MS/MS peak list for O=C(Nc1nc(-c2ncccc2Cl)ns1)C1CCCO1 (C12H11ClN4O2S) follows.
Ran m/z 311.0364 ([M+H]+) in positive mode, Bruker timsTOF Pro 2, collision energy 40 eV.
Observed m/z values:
mass/charge	71.050	75.002	139.007	170.978	185.989	213.000	238.981
Intensity	15	4	29	41	3	100	3
